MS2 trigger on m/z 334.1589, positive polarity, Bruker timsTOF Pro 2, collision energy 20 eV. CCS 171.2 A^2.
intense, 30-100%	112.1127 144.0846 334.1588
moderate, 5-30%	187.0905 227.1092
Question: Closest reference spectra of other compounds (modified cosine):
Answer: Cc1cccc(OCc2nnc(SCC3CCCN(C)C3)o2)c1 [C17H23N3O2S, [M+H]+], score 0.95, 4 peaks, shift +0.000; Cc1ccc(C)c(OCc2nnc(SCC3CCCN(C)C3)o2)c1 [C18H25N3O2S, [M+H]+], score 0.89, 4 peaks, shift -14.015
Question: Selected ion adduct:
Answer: [M+H]+
Question: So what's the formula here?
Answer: C17H23N3O2S
Question: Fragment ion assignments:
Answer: 187.0905 C8H15N2OS+, 144.0846 C7H14NS+, 112.1127 C7H14N+
Question: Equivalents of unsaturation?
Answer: 8
Question: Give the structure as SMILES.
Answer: Cc1ccc(OCc2nnc(SCC3CCCN(C)C3)o2)cc1
Question: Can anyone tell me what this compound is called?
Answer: 1-methyl-3-[({5-[(4-methylphenoxy)methyl]-1,3,4-oxadiazol-2-yl}sulfanyl)methyl]piperidine
